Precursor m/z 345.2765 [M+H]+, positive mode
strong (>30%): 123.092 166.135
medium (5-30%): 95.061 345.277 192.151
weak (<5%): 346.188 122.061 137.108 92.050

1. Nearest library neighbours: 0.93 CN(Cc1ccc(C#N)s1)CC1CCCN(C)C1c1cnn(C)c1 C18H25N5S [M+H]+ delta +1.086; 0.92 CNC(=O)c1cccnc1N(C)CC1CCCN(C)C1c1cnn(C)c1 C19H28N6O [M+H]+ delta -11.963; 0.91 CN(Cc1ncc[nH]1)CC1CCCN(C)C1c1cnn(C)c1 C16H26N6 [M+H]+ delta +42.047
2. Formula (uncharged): C19H32N6
3. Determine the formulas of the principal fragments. 192.151 C11H18N3+, 166.135 C9H16N3+, 123.092 C7H11N2+, 95.061 C5H7N2+
4. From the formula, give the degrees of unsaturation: 7
5. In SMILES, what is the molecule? CCn1cc(CCN(C)CC2CCCN(C)C2c2ccnn2C)cn1
6. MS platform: Bruker timsTOF Pro 2
7. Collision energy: stepped 20/40/60 eV
8. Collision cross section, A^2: 181.9
